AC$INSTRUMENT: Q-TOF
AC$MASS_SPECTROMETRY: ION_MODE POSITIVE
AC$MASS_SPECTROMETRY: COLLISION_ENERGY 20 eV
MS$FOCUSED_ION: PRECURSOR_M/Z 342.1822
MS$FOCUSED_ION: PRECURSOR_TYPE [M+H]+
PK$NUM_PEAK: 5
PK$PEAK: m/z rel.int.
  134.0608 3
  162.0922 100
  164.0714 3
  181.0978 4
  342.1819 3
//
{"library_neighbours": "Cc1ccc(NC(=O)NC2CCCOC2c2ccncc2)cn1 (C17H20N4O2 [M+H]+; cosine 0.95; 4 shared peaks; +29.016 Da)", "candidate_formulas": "C13H29Cl2N5O (0.0 ppm), C16H24FN3O4 (-0.5 ppm), C19H23N3O3 (+2.9 ppm), C10H28N7O2PS (-4.0 ppm), C19H26ClF2N (+8.0 ppm); 41 CHNOPSFCl formulas within 10 ppm", "formula": "C19H23N3O3", "rdbe": "10", "smiles": "CCOc1nc(C)ccc1C(=O)NC1CCCOC1c1ccncc1"}
